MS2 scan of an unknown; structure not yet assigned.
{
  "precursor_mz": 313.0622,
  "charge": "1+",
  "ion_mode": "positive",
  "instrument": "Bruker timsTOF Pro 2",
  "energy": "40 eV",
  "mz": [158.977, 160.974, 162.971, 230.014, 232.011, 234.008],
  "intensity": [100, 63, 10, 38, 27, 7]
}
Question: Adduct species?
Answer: [M+H]+
Question: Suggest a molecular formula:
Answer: C13H14Cl2N4O
Question: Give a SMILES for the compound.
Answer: Cc1nncn1CCNC(=O)Cc1cc(Cl)ccc1Cl
